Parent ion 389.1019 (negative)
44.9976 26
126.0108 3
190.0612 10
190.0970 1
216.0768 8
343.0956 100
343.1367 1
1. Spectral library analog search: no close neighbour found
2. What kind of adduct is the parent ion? [M+HCOO]-
3. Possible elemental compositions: C9H18ClF5N4O2 (-0.4 ppm), C17H17ClN4O2 (-0.9 ppm), C9H19Cl2FN8O (-1.7 ppm), C22H16O4 (-3.4 ppm); 47 CHNOPSFCl formulas within 5 ppm
4. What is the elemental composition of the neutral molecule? C17H17ClN4O2
5. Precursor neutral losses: CH2O2 (formic acid from the adduct) to 343.0956
6. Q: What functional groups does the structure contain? amide; urea; benzene ring; pyridine; aryl chloride
7. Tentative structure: O=C(CN1CCN(c2cccc(Cl)c2)C1=O)NCc1cccnc1
8. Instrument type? Orbitrap ID-X
9. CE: 20% (normalized)
